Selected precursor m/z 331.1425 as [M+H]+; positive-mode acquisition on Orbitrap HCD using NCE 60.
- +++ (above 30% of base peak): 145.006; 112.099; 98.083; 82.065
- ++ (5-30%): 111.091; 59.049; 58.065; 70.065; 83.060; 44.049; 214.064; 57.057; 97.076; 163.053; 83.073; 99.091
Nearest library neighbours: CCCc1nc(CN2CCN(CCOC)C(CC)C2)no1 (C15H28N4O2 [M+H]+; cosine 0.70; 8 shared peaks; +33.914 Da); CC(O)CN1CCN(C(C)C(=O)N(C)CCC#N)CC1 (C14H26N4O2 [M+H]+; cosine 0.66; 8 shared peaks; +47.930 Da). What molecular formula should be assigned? C13H22N4O4S. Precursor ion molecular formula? C13H23N4O4S+. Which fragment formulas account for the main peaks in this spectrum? 145.006 C4H5N2O2S+; 112.099 C6H12N2+; 111.091 C6H11N2+; 98.083 C5H10N2+; 82.065 C5H8N+. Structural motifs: amide, sulfonamide, pyrazole. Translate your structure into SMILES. CCOCC(=O)N1CCCN(S(=O)(=O)c2cnn(C)c2)CC1.
